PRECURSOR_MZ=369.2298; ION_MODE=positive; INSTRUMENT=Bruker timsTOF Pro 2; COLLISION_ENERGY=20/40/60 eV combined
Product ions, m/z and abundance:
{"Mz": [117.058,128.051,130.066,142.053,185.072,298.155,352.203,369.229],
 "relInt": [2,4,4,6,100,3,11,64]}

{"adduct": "[M+H]+", "formula": "C21H28N4O2", "smiles": "Cc1cn(-c2ccccc2)nc1C(=O)N1CCC(C2CC(N)CCO2)CC1"}
